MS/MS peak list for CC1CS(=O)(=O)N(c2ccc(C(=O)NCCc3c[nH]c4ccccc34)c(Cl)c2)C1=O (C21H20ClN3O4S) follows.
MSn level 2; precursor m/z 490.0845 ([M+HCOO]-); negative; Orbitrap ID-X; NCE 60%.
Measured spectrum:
41.9980:31 44.9977:16 55.0184:3 80.9646:52 158.0602:6 159.0920:8 185.0713:3 194.0369:100 201.0658:4 207.0446:7 237.0421:2 249.0422:3 380.1163:17
